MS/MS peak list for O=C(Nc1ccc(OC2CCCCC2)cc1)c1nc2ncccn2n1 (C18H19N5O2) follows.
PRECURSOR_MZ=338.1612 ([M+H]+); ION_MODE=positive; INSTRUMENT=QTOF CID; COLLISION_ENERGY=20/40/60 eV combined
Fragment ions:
79.030(13%)
92.025(4%)
108.045(9%)
109.053(8%)
121.051(21%)
136.040(7%)
147.031(45%)
228.089(5%)
238.073(88%)
256.084(56%)
320.152(8%)
338.162(100%)
